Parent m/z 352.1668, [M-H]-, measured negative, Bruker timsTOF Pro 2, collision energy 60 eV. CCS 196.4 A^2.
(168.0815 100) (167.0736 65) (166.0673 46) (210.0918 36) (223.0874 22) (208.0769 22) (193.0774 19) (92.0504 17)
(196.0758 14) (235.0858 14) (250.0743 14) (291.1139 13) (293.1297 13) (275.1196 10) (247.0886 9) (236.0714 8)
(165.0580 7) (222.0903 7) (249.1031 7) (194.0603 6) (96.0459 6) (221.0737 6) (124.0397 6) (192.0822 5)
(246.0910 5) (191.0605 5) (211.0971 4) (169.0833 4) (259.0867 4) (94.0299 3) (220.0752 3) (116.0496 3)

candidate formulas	C20H23N3O3 (+0.4 ppm), C13H28FN5OS2 (+6.1 ppm), C8H20F5N9O (+8.4 ppm); 46 CHNOPSFCl formulas within 10 ppm
formula	C20H23N3O3
smiles	NC(=O)CC1(O)CCCN(C(=O)c2cccc(Nc3ccccc3)c2)C1
